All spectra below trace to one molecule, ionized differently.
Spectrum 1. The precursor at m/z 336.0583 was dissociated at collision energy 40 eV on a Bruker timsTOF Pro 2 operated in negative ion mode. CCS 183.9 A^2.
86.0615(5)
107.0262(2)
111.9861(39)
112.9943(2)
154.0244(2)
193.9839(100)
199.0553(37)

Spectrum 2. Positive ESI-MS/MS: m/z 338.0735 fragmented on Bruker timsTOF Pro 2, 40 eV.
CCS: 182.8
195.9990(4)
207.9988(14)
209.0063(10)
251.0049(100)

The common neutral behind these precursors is 337.0656 from 336.0583 as [M-H]-, 337.0662 from 338.0735 as [M+H]+.
Formula	C15H16ClN3O2S
Fragments	from the [M-H]- precursor, 193.9839 C9H5ClNS-, 86.0615 C4H8NO-
Smiles	O=C(NCc1cnc(-c2ccc(Cl)cc2)s1)N1CCOCC1
